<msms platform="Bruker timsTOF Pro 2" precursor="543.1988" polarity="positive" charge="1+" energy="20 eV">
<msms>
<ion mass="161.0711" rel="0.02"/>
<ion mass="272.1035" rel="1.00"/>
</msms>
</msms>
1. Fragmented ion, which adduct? [2M+H]+
2. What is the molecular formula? C14H13N3O3
3. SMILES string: O=C1CC(C(=O)Nc2ccc(-c3cnco3)cc2)CN1
